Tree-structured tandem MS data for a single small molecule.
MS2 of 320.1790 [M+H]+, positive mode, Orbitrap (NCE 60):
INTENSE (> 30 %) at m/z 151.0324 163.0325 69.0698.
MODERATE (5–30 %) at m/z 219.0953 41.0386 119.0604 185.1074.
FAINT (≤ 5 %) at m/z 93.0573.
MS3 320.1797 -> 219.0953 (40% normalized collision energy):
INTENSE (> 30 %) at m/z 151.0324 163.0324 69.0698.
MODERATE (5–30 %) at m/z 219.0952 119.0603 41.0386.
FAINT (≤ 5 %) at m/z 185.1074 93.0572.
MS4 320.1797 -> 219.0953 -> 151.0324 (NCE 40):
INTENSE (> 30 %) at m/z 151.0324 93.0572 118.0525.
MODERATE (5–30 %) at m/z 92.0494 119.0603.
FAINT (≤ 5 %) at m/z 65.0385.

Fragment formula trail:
C17H26N3OS+ -(C5H11NO)-> C12H15N2S+ -(C5H8)-> C7H7N2S+
1. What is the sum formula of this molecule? C17H25N3OS
2. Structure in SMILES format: c1cccc(N2CCCCC2)c1NC(=S)NC(=O)CCCC
3. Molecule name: N-pentanoyl-N'-[2-(1-piperidinyl)phenyl]thiourea
